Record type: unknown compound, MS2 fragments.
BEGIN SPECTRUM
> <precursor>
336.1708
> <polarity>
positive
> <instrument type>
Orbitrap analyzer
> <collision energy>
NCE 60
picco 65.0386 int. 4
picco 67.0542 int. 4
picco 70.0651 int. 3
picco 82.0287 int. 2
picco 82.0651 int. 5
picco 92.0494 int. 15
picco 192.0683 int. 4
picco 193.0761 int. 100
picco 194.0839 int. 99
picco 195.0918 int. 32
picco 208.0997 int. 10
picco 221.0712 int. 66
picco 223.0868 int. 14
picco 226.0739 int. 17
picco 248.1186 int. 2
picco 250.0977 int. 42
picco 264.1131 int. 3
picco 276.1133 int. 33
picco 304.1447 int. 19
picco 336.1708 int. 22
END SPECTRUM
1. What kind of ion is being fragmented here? [M+H]+
2. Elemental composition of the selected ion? C20H22N3O2+
3. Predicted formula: C20H21N3O2
4. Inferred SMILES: c1cccc2ncn(-c3ccc(C(=O)N4CCCC(OC)C4)cc3)c12
5. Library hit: 1-[4-(3-methoxypiperidine-1-carbonyl)phenyl]-1H-1,3-benzodiazole
